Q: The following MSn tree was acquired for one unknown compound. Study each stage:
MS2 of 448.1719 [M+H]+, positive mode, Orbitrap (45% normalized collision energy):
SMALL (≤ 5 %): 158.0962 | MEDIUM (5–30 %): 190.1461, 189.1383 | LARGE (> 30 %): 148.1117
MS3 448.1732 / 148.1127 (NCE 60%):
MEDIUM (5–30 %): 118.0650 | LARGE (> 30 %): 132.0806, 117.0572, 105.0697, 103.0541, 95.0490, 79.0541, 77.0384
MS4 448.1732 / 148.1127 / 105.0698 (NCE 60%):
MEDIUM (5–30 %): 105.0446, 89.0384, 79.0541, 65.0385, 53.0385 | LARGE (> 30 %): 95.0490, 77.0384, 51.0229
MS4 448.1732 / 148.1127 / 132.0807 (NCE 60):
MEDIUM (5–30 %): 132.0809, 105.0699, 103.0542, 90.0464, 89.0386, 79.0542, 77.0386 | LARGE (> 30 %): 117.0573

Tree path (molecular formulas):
C22H30N3O3S2+, minus C12H16N2O3S2 gives C10H14N+, minus C2H5N gives C8H9+
C22H30N3O3S2+, minus C12H16N2O3S2 gives C10H14N+, minus CH4 gives C9H10N+
Question: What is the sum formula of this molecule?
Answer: C22H29N3O3S2
Question: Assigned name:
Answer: 1-(2-{[4-(2,5-DIMETHYLPHENYL)PIPERAZIN-1-YL]SULFONYL}-4H,5H,6H,7H-THIENO[3,2-C]PYRIDIN-5-YL)PROPAN-1-ONE
Question: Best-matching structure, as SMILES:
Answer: CCC(=O)N1CCc2sc(S(=O)(=O)N3CCN(c4cc(C)ccc4C)CC3)cc2C1
